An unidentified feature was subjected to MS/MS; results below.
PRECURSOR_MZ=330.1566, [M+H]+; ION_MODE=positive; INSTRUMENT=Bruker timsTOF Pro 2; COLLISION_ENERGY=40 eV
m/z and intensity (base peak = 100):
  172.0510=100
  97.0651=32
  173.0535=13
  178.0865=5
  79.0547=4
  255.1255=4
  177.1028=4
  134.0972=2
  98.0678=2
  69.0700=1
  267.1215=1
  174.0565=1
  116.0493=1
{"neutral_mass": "329.1488", "formula": "C16H19N5O3", "smiles": "C1CC(CNC(=O)c2cnn(-c3ccccc3)n2)(C(N)=O)CCO1"}
